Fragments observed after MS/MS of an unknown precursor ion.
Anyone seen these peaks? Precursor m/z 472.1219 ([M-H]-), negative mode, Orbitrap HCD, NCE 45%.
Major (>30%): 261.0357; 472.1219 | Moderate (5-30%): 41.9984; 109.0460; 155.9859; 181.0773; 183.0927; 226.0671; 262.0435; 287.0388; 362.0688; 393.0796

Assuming [M-H]-, subtracting the adduct gives 472.1219 + 1.0073 = 473.1292 Da for the neutral.
Entry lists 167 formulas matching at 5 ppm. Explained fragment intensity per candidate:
C20H18ClF2N9O +0.2 ppm, 91%
C17H21F2N7O5S -0.2 ppm, 94%
C22H21ClF5N3O -0.3 ppm, 91%
C28H16FN5O2 +0.8 ppm, 91%
C27H21ClFN3O2 -3.1 ppm, 100%
The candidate C27H21ClFN3O2 wins on explained fragment intensity; error -3.1 ppm, RDBE 18.
How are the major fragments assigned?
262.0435 C14H10ClFNO-, loss of C13H10N2O
226.0671 C14H9FNO-, loss of C13H11ClN2O
183.0927 C12H11N2-, loss of C15H9ClFNO2
109.0460 C7H6F-, loss of C20H14ClN3O2
41.9984 CNO-, loss of C26H20ClFN2O; cyanate
These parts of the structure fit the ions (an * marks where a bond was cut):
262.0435 *c1ccc(NC(=O)c2cc(F)ccc2C)cc1Cl
226.0671 *c1ccc(NC(=O)c2cc(F)ccc2C)cc1*
183.0927 *N1Cc2cccn2Cc2ccccc21
109.0460 *c1cc(F)ccc1C
Result: Lixivaptan | C27H21ClFN3O2 | Cc1ccc(F)cc1C(=O)Nc1ccc(C(=O)N2Cc3cccn3Cc3ccccc32)c(Cl)c1
